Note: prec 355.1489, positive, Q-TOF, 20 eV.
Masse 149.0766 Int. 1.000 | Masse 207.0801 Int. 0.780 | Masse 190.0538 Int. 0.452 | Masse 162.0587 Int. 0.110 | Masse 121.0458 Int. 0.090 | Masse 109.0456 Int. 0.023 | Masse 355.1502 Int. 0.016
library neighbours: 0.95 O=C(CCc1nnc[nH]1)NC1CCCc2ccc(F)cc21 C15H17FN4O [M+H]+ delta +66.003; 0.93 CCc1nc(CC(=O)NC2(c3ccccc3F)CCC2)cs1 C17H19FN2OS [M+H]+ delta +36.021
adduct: [M+H]+
formula: C17H23FN2O3S
diagnostic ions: 109.0456 = fluorobenzyl
smiles: CS(=O)(=O)N1CCCC(C(=O)NC2(c3ccc(F)cc3)CCC2)C1
